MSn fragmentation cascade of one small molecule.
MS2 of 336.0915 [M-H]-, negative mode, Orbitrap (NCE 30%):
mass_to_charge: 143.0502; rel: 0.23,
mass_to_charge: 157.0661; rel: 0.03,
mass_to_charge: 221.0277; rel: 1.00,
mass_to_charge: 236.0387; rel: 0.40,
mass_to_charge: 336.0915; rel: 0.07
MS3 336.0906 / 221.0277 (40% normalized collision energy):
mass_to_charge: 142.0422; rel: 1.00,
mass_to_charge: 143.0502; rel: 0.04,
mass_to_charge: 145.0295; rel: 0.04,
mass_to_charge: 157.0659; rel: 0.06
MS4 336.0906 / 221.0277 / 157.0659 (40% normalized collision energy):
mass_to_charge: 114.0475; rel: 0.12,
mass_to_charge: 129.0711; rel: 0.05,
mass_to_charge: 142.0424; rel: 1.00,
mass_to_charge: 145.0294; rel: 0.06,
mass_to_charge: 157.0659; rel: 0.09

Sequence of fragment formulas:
C16H18NO5S-, minus C5H9NO2 gives C11H9O3S-, minus O2S gives C11H9O-
{"formula": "C16H19NO5S", "smiles": "N(C(C(=O)O)C(C)C)S(=O)(=O)c1ccc(OC)c2ccccc12"}
